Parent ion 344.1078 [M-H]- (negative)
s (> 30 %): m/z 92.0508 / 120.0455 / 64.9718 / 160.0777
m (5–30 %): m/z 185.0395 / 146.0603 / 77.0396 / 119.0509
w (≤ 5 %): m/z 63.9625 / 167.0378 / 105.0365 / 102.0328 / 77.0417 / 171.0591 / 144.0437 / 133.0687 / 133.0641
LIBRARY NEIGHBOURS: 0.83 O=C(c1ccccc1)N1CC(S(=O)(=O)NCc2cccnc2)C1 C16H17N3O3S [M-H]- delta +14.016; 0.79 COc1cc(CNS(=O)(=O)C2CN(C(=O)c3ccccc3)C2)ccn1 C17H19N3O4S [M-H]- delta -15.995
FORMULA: C17H19N3O3S
FRAGMENTS: 120.0455 C7H6NO-; 92.0508 C6H6N-; 64.9718 HO2S-
SMILES: Cc1ccc(CNS(=O)(=O)C2CN(C(=O)c3ccccc3)C2)cn1
NAME: 1-benzoyl-N-[(6-methylpyridin-3-yl)methyl]azetidine-3-sulfonamide
INSTRUMENT: Bruker timsTOF Pro 2
COLLISION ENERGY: 40 eV
CCS: 186.1
